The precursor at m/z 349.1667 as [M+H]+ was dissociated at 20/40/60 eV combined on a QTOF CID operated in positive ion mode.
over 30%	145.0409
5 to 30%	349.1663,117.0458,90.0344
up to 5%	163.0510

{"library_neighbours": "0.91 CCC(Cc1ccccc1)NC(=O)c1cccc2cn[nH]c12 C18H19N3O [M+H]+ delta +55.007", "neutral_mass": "348.1586", "candidate_formulas": "C20H20N4O2 (+2.3 ppm), C10H27ClFN6O2P (-3.3 ppm), C11H27Cl2FN6O (-3.8 ppm), C14H28ClF3N2S (-5.6 ppm); 61 CHNOPSFCl formulas within 10 ppm", "formula": "C20H20N4O2", "fragments": "145.0409 C8H5N2O+, 117.0458 C7H5N2+, 90.0344 C6H4N+", "groups": "amide; lactam; benzene ring; pyrazole", "name": "N-ethyl-N-(2-oxo-1-phenylpyrrolidin-3-yl)-1H-indazole-7-carboxamide", "smiles": "CCN(C(=O)c1cccc2cn[nH]c12)C1CCN(c2ccccc2)C1=O"}
